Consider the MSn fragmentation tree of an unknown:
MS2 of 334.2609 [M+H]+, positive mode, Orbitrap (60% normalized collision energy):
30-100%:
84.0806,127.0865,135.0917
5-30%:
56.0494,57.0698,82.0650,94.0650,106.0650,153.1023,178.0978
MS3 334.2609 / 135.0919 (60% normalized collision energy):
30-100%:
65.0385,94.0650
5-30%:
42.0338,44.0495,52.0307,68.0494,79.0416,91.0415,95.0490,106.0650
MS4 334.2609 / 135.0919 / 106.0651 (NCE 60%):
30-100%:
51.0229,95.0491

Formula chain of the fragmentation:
C18H32N5O+, minus C10H21N3O gives C8H11N2+, minus CH3N gives C7H8N+
1. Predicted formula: C18H31N5O
2. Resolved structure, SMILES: CN(C)c1cccc(CNC(=O)NC2CCN(C(C)(C)C)CC2)n1
